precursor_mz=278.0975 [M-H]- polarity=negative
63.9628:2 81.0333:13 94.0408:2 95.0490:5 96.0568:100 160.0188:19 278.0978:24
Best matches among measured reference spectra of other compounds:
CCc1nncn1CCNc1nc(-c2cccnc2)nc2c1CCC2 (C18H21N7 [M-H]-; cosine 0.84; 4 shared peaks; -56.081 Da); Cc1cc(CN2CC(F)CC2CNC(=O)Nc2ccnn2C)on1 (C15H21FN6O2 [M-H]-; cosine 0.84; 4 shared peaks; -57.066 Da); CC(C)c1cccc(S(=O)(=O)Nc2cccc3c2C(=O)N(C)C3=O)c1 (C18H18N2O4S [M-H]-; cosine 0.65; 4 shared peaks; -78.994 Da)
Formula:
C13H17N3O2S
Annotate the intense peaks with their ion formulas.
160.0188 C4H6N3O2S-, 96.0568 C4H6N3-
Annotation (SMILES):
CC(CS(=O)(=O)Nc1ccnn1C)c1ccccc1
Q: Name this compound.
N-(1-methyl-1H-pyrazol-5-yl)-2-phenylpropane-1-sulfonamide
Instrument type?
Bruker timsTOF Pro 2
Energy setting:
stepped 20/40/60 eV
CCS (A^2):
164.0
